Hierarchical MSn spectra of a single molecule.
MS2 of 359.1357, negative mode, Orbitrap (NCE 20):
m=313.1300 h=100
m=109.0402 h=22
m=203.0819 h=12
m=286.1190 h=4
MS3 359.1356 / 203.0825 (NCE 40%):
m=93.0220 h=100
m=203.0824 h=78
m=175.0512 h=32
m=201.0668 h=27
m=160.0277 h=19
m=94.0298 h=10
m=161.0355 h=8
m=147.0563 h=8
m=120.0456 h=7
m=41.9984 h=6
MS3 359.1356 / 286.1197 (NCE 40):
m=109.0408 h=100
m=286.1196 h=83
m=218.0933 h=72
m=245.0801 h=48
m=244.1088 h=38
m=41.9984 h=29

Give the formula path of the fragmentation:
C17H19N4O5-, minus C6H8N2O3 gives C11H11N2O2-
C17H19N4O5-, minus C2H3NO2 gives C15H16N3O3-
1. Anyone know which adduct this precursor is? [M+HCOO]-
2. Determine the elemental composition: C16H18N4O3
3. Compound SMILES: O=C(c1cncc(O)c1)N1CCCCC1c1noc(C2CC2)n1
